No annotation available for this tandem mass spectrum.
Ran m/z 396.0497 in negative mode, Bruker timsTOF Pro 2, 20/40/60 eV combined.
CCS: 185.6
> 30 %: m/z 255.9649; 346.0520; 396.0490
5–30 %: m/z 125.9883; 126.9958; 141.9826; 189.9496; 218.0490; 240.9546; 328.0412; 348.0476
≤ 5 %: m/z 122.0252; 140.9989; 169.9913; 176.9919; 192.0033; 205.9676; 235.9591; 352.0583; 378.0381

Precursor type [M-H]-; M(neutral) = 396.0497 + 1.0073 = 397.0570 Da.
Of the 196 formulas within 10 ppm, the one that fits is C15H18ClF2NO5S (+1.9 ppm, RDBE 6).
Interpreting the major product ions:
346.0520 C14H17ClNO5S-, loss of CF2
328.0412 C14H15ClNO4S-, loss of CH2F2O
255.9649 C7H5ClF2NO3S-, loss of C8H12O2
218.0490 C8H12NO4S-, loss of C7H5ClF2O
126.9958 C6H4ClO-, loss of C9H13F2NO4S
Give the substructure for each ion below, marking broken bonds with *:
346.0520 *Oc1ccc(S(=O)(=O)N2CCC(CCC(=O)O)CC2)cc1Cl
328.0412 *c1ccc(S(=O)(=O)N2CCC(CCC(=O)O)CC2)cc1Cl
255.9649 *N(*)S(=O)(=O)c1ccc(OC(F)F)c(Cl)c1
218.0490 *S(=O)(=O)N1CCC(CCC(=O)O)CC1
The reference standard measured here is 3-{1-[3-chloro-4-(difluoromethoxy)benzenesulfonyl]piperidin-4-yl}propanoic acid, C15H18ClF2NO5S, O=C(O)CCC1CCN(S(=O)(=O)c2ccc(OC(F)F)c(Cl)c2)CC1.
